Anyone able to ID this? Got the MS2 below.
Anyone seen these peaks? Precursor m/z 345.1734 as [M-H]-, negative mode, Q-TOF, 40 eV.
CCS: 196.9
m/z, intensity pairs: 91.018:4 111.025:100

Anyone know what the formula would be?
C18H23FN4O2
Q: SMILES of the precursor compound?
COC1CC(c2nc(C3CC3)n[nH]2)N(CCOc2ccc(F)cc2)C1
